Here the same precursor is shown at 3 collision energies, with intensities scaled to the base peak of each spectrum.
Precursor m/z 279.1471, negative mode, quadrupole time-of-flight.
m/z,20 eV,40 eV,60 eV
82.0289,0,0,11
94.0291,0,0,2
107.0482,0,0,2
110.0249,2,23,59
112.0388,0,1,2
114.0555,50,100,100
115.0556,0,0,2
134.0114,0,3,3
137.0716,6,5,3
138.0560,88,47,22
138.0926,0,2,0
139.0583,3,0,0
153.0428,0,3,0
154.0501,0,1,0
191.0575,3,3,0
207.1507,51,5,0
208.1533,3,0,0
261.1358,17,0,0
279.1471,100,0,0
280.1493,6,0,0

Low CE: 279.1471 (C13H19N4O3-) most intense. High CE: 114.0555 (C5H8NO2-) most intense.
1. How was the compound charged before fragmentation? [M-H]-
2. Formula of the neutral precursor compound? C13H20N4O3
3. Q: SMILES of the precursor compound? C(=O)(c1cn(CCC(C)C)nn1)N1CCCC1C(=O)O
